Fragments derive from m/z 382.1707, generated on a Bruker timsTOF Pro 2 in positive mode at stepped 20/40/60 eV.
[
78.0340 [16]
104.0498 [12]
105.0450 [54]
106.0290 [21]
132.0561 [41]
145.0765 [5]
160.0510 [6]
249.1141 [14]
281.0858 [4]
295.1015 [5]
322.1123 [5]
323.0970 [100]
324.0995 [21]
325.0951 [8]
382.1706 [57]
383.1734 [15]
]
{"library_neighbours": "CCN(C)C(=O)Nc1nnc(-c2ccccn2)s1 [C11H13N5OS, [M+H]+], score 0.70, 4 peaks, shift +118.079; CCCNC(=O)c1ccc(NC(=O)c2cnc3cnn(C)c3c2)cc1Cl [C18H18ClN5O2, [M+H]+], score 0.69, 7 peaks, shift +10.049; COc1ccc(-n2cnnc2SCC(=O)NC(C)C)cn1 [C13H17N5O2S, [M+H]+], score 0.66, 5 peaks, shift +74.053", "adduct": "[M+H]+", "neutral_mass": "381.1623", "formula": "C20H23N5OS", "fragments": "323.0970 C17H15N4OS+; 249.1141 C15H13N4+; 78.0340 C5H4N+", "smiles": "Cc1ccc(-n2c(SCC(=O)NC(C)C)nnc2-c2cccnc2)c(C)c1", "name": "2-{[4-(2,4-dimethylphenyl)-5-(pyridin-3-yl)-4H-1,2,4-triazol-3-yl]sulfanyl}-N-(propan-2-yl)acetamide"}
